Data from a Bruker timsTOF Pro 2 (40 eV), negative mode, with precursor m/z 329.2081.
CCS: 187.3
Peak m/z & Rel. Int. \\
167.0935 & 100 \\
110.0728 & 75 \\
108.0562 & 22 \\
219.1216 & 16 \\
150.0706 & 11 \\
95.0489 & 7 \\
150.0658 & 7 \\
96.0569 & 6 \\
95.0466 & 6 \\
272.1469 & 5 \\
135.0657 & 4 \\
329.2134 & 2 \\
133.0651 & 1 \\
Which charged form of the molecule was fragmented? [M-H]-
Which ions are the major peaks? 167.0935 C7H11N4O-, 110.0728 C5H8N3-, 108.0562 C5H6N3-
Suggest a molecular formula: C17H26N6O
How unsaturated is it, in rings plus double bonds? 8
Groups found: amide, tertiary amine, pyrrolidine, pyrazole
Give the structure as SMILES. Cc1cc(NC(=O)CN2CCCC2c2c(C)nn(C)c2C)n(C)n1
